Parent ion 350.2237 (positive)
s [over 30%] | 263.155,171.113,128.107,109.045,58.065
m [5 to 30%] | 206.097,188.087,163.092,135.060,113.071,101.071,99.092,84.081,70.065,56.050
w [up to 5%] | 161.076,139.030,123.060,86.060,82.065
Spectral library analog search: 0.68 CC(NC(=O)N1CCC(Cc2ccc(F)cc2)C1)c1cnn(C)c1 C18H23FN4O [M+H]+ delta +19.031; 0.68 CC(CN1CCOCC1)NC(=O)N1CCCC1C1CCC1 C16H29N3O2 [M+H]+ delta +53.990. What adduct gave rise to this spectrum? [M+H]+. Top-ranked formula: C19H28FN3O2. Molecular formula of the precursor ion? C19H29FN3O2+. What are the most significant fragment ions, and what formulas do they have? 263.155 C15H20FN2O+, 171.113 C8H15N2O2+, 135.060 C9H8F+, 128.107 C7H14NO+, 113.071 C5H9N2O+, 109.045 C7H6F+, 84.081 C5H10N+, 58.065 C3H8N+. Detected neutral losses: C4H9NO (morpholine) to 263.155. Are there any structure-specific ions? 109.045 = fluorobenzyl; 70.065 = pyrrolinium (proline/pyrrolidine immonium). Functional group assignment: tertiary amine, urea, benzene ring, morpholine, pyrrolidine, aryl fluoride. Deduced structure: c1cc(F)ccc1CC1CCCN1C(=O)NC(C)CN1CCOCC1. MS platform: Orbitrap ID-X. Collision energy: NCE 60.
